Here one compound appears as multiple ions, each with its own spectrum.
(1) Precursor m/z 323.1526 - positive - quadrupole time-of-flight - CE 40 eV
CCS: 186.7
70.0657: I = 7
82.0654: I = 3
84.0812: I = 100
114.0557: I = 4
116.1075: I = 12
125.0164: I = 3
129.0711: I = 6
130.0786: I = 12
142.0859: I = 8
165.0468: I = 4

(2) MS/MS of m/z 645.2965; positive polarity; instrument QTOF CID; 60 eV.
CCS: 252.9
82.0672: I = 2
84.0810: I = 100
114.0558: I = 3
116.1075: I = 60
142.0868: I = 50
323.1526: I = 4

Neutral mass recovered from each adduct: 322.1453 from 323.1526 as [M+H]+; 322.1446 from 645.2965 as [2M+H]+.
Neutral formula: C17H23ClN2O2
Which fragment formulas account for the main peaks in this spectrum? from the [2M+H]+ precursor, 323.1526 C17H24ClN2O2+, 142.0868 C7H12NO2+, 116.1075 C6H14NO+, 114.0558 C5H8NO2+, 84.0810 C5H10N+
Resolved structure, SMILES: COC1CCN(C(=O)NC2CC(c3cccc(Cl)c3)C2)CC1
